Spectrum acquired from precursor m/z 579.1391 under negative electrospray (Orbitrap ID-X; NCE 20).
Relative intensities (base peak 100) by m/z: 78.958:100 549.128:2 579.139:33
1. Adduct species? [M-H]-
2. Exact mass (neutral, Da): 580.1483
3. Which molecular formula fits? C23H26FN6O9P
4. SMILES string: COc1cc(Nc2ncc(F)c(Nc3ccc4c(n3)N(COP(=O)(O)O)C(=O)C(C)(C)O4)n2)cc(OC)c1OC
5. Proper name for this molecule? Fostamatinib
